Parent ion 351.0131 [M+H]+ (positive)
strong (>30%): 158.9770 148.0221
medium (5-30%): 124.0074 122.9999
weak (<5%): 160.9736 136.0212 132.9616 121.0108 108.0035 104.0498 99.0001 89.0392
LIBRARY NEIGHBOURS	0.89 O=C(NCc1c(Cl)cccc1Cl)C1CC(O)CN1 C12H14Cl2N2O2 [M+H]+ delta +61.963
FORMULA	C16H12Cl2N2OS
PRECURSOR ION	C16H13Cl2N2OS+
FRAGMENTS	158.9770 C7H5Cl2+; 148.0221 C8H6NS+; 124.0074 C7H5Cl+; 122.9999 C7H4Cl+
SMILES	O=C(Cc1c(Cl)cccc1Cl)NCc1nc2ccccc2s1
NAME	N-[(1,3-benzothiazol-2-yl)methyl]-2-(2,6-dichlorophenyl)acetamide
INSTRUMENT	Bruker timsTOF Pro 2
COLLISION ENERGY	60 eV
CCS	175.3
